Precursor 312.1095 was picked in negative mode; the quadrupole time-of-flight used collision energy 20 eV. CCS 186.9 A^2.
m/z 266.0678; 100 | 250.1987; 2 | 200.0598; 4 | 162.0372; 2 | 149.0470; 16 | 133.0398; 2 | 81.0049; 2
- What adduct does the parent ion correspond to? [M-H]-
- Give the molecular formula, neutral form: C15H15N5O3
- Give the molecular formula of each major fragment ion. 266.0678 C13H8N5O2-, 149.0470 C6H5N4O-
- Substructure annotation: carbamate, benzene ring, pyrimidine
- What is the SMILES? CCOC(=O)Nc1cccc(Oc2cc(C)nc3ncnn23)c1
